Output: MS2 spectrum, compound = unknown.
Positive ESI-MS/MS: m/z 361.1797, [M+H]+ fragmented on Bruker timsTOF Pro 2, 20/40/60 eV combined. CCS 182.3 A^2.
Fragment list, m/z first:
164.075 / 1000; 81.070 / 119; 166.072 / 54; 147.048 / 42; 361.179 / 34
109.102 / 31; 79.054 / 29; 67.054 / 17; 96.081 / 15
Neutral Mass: 360.1719
Formula: C16H28N2O5S
Smiles: CC(NC(=O)NCC1CCCCS1(=O)=O)C1CC(C(=O)O)C1(C)C
